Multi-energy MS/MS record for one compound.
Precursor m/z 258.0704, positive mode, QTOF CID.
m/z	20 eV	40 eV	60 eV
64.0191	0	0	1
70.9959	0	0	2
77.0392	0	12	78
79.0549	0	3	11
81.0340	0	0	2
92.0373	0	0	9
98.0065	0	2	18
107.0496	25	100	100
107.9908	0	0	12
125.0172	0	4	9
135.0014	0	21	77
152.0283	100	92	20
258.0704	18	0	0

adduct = [M+H]+
fragments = 135.0014 C6H3N2S+, 107.0496 C7H7O+, 79.0549 C6H7+, 77.0392 C6H5+
formula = C13H11N3OS
smiles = NCc1ccc(Oc2ncnc3ccsc23)cc1
